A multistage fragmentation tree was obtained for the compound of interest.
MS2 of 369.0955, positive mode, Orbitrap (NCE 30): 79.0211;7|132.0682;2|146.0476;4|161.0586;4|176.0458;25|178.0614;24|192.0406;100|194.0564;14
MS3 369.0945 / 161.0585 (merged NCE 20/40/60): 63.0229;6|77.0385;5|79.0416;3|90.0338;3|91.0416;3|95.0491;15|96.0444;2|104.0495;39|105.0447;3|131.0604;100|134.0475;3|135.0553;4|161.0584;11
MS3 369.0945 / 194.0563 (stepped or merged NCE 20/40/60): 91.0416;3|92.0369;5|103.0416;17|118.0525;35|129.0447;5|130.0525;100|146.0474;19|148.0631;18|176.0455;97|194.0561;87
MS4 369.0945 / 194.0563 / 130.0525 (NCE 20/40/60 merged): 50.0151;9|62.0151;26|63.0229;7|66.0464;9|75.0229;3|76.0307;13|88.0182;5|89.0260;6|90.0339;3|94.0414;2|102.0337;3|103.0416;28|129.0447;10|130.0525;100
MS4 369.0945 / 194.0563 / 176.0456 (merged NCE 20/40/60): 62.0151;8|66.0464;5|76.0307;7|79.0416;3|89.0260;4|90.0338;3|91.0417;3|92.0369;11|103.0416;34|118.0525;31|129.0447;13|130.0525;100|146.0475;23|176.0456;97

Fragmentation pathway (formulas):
C16H13N6O5+, minus C8H6N3O4 gives C8H7N3O+
C16H13N6O5+, minus C8H5N3O2 gives C8H8N3O3+, minus H2NO3 gives C8H6N2+
C16H13N6O5+, minus C8H5N3O2 gives C8H8N3O3+, minus H2O gives C8H6N3O2+
{"adduct": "[M+H]+", "formula": "C16H12N6O5", "smiles": "O=[N+]([O-])c1ccc2nc(COCc3nc4ccc([N+](=O)[O-])cc4[nH]3)[nH]c2c1"}
